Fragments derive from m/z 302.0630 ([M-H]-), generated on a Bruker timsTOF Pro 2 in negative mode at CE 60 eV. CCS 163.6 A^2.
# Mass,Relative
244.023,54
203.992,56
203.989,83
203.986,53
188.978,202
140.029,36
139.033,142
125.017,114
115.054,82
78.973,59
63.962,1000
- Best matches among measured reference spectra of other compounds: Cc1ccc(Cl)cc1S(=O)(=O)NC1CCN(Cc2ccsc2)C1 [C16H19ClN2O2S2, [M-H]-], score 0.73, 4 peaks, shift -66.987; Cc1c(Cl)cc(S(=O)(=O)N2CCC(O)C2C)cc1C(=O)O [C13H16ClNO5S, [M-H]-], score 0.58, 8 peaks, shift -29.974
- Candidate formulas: C13H18ClNO3S (+2.3 ppm), C19H10FNO2 (+2.4 ppm), C11H15ClFN5S (-5.9 ppm), C9H16F2NO6P (+6.4 ppm), C10H13F4NO5 (-8.9 ppm); 52 CHNOPSFCl formulas within 10 ppm
- what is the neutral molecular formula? C13H18ClNO3S
- For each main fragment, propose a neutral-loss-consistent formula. 188.978 C7H6ClO2S-; 125.017 C7H6Cl-; 63.962 O2S-
- Structure, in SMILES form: Cc1c(Cl)cccc1S(=O)(=O)NC1(CCO)CCC1
